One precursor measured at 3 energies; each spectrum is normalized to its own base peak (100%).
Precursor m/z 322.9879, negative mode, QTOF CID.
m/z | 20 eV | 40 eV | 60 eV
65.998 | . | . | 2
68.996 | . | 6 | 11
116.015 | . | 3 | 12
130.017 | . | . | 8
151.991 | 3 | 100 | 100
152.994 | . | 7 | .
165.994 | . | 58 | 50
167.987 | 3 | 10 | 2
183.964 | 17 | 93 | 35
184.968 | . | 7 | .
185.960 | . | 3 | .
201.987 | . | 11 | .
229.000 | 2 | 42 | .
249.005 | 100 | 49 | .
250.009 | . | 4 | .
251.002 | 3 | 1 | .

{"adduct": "[M-H]-", "fragments": "151.991 C7H3ClNO-, 68.996 CF3-", "formula": "C11H8ClF3N2O2S", "smiles": "O=C(CSc1nc2cc(Cl)ccc2o1)NCC(F)(F)F"}
